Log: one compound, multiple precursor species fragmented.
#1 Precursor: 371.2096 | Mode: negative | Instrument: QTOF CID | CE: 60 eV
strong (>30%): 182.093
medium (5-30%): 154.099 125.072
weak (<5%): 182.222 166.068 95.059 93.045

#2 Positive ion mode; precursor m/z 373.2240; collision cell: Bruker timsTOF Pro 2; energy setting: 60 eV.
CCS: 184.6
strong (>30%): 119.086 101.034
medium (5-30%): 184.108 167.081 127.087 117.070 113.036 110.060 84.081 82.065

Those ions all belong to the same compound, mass 372.2169 from 371.2096 as [M-H]-; 372.2167 from 373.2240 as [M+H]+.
1. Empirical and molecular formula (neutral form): C20H28N4O3
2. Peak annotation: from the [M+H]+ precursor, 184.108 C8H14N3O2+, 119.086 C9H11+, 101.034 C3H5N2O2+, 84.081 C5H10N+, 82.065 C5H8N+
3. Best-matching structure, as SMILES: Cc1cc(C)cc(CC(C)NC(=O)N2CCC(CN3C(=O)CNC3=O)C2)c1
